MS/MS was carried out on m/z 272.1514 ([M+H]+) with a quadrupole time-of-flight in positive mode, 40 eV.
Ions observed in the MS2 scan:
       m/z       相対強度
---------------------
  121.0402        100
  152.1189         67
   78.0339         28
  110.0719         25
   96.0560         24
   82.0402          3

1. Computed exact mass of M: 271.1433
2. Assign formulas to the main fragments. 152.1189 C8H14N3+, 121.0402 C6H5N2O+, 78.0339 C5H4N+
3. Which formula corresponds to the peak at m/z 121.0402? C6H5N2O+
4. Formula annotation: C14H17N5O
5. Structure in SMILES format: c1(C(=O)Nc2ccccn2)nnc2n1CC(C)(C)CC2
6. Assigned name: 6,6-dimethyl-N-(pyridin-2-yl)-5H,6H,7H,8H-[1,2,4]triazolo[4,3-a]pyridine-3-carboxamide
